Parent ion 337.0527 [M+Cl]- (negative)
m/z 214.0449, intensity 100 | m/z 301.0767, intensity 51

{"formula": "C14H14N4O2S", "neutral_losses": "ClH (hydrogen chloride) to 301.0767", "smiles": "s1cccc1-c1nc2ccccn2c1NC(=O)NCCO", "instrument": "Bruker timsTOF Pro 2", "collision_energy": "20/40/60 eV combined", "ccs": "178.3"}
